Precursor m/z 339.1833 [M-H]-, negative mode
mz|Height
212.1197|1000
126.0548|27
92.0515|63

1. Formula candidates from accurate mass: C16H33FO2S2 (-0.1 ppm), C12H24N10S (-0.1 ppm), C19H24N4O2 (+1.9 ppm), C24H24N2 (-9.9 ppm); 38 CHNOPSFCl formulas within 10 ppm
2. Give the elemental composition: C19H24N4O2
3. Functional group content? alcohol; urea; benzene ring; pyrazole
4. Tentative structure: Cc1c(C2CC2)nn(-c2ccccc2)c1NC(=O)NCC1(O)CCC1
5. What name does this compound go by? 1-(3-cyclopropyl-4-methyl-1-phenyl-1H-pyrazol-5-yl)-3-[(1-hydroxycyclobutyl)methyl]urea
6. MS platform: Bruker timsTOF Pro 2
7. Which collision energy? 40 eV
8. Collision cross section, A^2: 190.9
